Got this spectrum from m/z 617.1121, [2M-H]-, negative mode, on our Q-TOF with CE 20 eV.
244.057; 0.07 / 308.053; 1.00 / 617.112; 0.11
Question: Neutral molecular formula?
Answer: C10H13F2N3O4S
